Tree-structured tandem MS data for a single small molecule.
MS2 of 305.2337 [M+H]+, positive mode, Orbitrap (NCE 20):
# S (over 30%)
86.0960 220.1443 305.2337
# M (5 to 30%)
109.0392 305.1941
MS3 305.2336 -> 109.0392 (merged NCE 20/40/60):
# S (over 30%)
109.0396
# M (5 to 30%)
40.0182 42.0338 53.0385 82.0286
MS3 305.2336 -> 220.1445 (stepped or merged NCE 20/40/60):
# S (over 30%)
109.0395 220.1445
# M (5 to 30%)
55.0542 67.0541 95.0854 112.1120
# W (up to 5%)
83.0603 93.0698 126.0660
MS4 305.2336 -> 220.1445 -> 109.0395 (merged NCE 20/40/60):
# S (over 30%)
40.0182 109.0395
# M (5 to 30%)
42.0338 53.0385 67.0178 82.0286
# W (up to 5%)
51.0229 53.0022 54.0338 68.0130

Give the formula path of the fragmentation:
C17H29N4O+ -(C12H24N2)-> C5H5N2O+
C17H29N4O+ -(C5H11N)-> C12H18N3O+ -(C7H13N)-> C5H5N2O+
1. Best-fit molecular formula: C17H28N4O
2. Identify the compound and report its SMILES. Cc1[nH]ncc1C(=O)NCC1(N2CCCCC2)CCCCC1
